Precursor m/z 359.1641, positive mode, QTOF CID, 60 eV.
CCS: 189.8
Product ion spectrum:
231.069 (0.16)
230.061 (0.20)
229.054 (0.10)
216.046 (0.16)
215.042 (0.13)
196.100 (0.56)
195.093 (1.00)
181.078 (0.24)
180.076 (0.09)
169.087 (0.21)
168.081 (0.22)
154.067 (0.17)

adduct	[M+H]+
neutral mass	358.1560
precursor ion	C19H24ClN4O+
fragments	231.069 C13H12ClN2+; 229.054 C13H10ClN2+; 196.100 C13H12N2+
formula	C19H23ClN4O
rdbe	10
groups	amide, primary amine, benzene ring, pyrrolidine, pyrazole, aryl chloride
name	1-{1-[1-(3-chloro-4-methylphenyl)-5-cyclopropyl-1H-pyrazole-4-carbonyl]pyrrolidin-3-yl}methanamine
smiles	Cc1ccc(-n2ncc(C(=O)N3CCC(CN)C3)c2C2CC2)cc1Cl
